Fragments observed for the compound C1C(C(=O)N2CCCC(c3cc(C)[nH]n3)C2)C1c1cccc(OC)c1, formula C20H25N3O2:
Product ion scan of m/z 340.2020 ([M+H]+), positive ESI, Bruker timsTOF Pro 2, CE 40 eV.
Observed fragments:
192.114:4 175.077:34 166.135:98 164.119:8 160.053:100 157.066:13 149.108:14 147.082:27 144.058:11 143.050:6 142.042:3 137.108:12 132.058:6 131.050:5 127.055:3 117.071:3 115.055:7 97.077:17 95.061:4 91.055:7
